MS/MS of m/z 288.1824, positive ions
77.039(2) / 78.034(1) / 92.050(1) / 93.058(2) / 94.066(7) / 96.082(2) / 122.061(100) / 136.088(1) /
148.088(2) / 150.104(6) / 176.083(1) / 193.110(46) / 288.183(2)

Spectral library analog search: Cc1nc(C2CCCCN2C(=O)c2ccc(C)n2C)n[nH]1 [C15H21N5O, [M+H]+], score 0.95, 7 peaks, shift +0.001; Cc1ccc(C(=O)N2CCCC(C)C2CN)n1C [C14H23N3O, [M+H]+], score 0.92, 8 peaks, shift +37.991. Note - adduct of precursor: [M+H]+. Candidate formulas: C15H21N5O (+1.8 ppm), C12H22FN5O2 (-2.2 ppm), C13H26N3O2P (-4.0 ppm), C9H23F2N5O3 (-6.2 ppm); 10 CHNOPSFCl formulas within 10 ppm. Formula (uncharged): C15H21N5O. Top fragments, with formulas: 193.110 C9H13N4O+; 150.104 C8H12N3+; 122.061 C7H8NO+; 94.066 C6H8N+. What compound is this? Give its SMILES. Cc1nc(C2CCCCN2C(=O)c2c(C)ccn2C)n[nH]1. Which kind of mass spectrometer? Bruker timsTOF Pro 2. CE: 20/40/60 eV combined. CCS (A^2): 164.6.
